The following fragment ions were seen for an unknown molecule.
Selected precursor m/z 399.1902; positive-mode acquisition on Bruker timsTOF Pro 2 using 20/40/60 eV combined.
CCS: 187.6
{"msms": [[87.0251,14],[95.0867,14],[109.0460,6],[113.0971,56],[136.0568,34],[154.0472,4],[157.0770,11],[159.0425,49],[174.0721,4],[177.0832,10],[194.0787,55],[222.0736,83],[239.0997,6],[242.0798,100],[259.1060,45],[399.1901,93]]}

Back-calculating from [M+H]+, 399.1902 - 1.0073 yields a neutral mass of 398.1829 Da.
Q: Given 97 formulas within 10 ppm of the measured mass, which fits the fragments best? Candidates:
C16H27N6O4P -0.5 ppm, 90%
C14H30N4O7S -1.5 ppm, 87%
C20H25F3N2O3 +3.0 ppm, 100%
C18H22N8O3 +3.6 ppm, 99%
C21H32FO2PS -3.9 ppm, 99%
Selected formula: C20H25F3N2O3 (error +3.0 ppm, RDBE 8).
Candidate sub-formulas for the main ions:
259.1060 C12H14F3N2O+, loss of C8H12O2
242.0798 C12H11F3NO+, loss of C8H15NO2
159.0425 C8H6F3+, loss of C12H20N2O3
113.0971 C7H13O+, loss of C13H13F3N2O2
95.0867 C7H11+, loss of C13H15F3N2O3
The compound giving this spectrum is 4-ethyl-N-(5-oxo-1-{[2-(trifluoromethyl)phenyl]methyl}pyrrolidin-3-yl)oxane-4-carboxamide, C20H25F3N2O3, SMILES C(=O)(NC1CC(=O)N(Cc2ccccc2C(F)(F)F)C1)C1(CC)CCOCC1.
